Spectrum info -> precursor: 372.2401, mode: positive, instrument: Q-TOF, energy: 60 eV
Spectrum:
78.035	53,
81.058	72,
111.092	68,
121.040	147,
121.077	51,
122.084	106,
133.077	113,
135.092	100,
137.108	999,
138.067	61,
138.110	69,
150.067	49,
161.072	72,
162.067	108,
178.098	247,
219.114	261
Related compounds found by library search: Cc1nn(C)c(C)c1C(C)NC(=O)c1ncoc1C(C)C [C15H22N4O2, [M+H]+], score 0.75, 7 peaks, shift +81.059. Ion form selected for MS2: [M+H]+. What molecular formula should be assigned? C20H29N5O2. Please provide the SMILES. Cc1nn(C)c(C)c1C(C)NC(=O)c1ccc(N2CC(C)OC(C)C2)nc1. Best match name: 6-(2,6-dimethylmorpholin-4-yl)-N-[1-(1,3,5-trimethyl-1H-pyrazol-4-yl)ethyl]pyridine-3-carboxamide.
